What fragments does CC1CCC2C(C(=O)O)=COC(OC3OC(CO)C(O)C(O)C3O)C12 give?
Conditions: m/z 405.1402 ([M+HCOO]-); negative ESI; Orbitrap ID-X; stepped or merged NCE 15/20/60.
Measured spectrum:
strong (>30%): 135.0815 [C9H11O-] 197.0815 [C10H13O4-] 359.1323
medium (5-30%): 59.0135 [C2H3O2-] 71.0135 [C3H3O2-] 109.0658 [C7H9O-] 153.0922 [C9H13O2-]
weak (<5%): 41.0029 [C2HO-] 43.0186 [C2H3O-] 85.0292 [C4H5O2-] 87.0085 [C3H3O3-] 89.0242 [C3H5O3-] 101.0242 [C4H5O3-]
